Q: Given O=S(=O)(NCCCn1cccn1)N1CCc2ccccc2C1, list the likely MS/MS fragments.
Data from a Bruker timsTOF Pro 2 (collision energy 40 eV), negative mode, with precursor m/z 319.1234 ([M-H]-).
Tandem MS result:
- BIG PEAKS, >30%: 188.0500 [C6H10N3O2S-] 102.0020 [C3H4NOS-] 64.9706 [HO2S-] 67.0303 [C3H3N2-]
- MID-SIZE PEAKS, 5-30%: 63.9629 [O2S-] 170.0399 [C6H8N3OS-] 124.0878 [C6H10N3-]
CCS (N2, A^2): 176.3
